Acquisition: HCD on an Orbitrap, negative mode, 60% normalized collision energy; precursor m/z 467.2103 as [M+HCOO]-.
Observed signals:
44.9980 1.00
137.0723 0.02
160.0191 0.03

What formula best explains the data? C24H27FN4O2. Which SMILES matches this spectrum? n1c(-c2ccccc2)c(CNC(=O)CN2CCC(F)(CO)C2)cn1Cc1ccccc1.
